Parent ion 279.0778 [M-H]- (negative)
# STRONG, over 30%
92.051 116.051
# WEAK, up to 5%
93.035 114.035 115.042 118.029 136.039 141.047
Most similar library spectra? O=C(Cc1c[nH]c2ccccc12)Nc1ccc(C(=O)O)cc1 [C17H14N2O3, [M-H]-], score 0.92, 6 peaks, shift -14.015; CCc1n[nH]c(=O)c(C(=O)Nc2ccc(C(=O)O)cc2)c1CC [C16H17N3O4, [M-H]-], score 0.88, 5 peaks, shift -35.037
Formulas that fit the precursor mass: C7H14FN6O3P (+0.6 ppm), C16H12N2O3 (+1.0 ppm), C13H16ClF3O (+3.2 ppm), C11H12F4N2O2 (+5.7 ppm), C14H11F3N2O (+9.7 ppm); 36 CHNOPSFCl formulas within 10 ppm
MolecularFormula: C16H12N2O3
Give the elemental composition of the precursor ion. C16H11N2O3-
Count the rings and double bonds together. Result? 12
2D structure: O=C(O)c1ccc(NC(=O)c2cccc3cc[nH]c23)cc1
Which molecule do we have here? 4-(1H-indole-7-amido)benzoic acid
Instrument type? Bruker timsTOF Pro 2
Energy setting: 60 eV
Collision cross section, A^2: 161.9
